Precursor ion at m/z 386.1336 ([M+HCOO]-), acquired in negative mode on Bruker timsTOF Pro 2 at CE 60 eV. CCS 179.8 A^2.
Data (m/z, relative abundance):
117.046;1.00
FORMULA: C16H18F3N3O2
PRECURSOR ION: C17H19F3N3O4-
SMILES: CC(C(=O)N1CCCC(O)(C(F)(F)F)C1)n1cnc2ccccc21
